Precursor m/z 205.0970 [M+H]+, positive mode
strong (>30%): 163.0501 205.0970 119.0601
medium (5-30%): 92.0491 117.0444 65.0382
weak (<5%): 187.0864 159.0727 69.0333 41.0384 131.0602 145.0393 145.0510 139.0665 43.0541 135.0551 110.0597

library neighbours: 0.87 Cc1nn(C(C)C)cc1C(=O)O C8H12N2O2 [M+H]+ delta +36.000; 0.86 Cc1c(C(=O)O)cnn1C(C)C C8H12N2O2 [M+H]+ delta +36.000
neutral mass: 204.0899
candidate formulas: C11H12N2O2 (-0.8 ppm), C6H13ClN6 (+3.4 ppm)
formula: C11H12N2O2
precursor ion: C11H13N2O2+
neutral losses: H2O (water) to 187.0864, C3H6 (propene) to 163.0501
smiles: CC(C)n1cnc2cc(C(=O)O)ccc21
instrument: Orbitrap ID-X
collision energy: NCE 20/30/60 merged
